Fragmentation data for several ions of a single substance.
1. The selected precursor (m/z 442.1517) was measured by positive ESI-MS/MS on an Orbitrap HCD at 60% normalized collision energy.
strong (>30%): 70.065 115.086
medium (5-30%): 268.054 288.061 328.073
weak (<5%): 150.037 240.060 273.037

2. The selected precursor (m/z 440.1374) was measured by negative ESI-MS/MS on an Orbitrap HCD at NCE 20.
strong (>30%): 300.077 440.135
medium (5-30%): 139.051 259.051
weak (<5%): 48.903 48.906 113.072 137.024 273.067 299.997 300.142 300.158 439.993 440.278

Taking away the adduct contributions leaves 441.1444 from 442.1517 as [M+H]+, 441.1447 from 440.1374 as [M-H]-.
Chemical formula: C19H22F3N5O2S
Which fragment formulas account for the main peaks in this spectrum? from the [M-H]- precursor, 139.051 C6H7N2O2-
Which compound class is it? Carboxylic acids and derivatives / Amino acids, peptides, and analogues
What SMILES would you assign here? Cc1nc(NC(=O)N2CCCC2C(N)=O)sc1-c1ccnc(C(C)(C)C(F)(F)F)c1
Molecule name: alpelisib
